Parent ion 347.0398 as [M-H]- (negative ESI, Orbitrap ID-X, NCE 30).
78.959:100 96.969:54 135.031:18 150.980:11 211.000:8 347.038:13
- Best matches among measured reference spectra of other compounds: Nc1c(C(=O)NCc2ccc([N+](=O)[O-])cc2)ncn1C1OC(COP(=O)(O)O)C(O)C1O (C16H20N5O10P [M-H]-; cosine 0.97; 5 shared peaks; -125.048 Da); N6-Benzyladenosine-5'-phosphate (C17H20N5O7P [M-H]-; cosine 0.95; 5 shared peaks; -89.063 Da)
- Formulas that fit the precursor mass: C10H13N4O8P (-0.1 ppm), C13H4N10O3 (+0.8 ppm), C10H10F6N4OS (-2.5 ppm); 71 CHNOPSFCl formulas within 5 ppm
- Based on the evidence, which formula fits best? C10H13N4O8P
- Ion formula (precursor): C10H12N4O8P-
- Chemical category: Purine ribonucleotides
- Structure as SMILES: c12ncn(C3OC(COP(=O)(O)O)C(O)C3O)c1[nH]cnc2=O
- Annotated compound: IMP
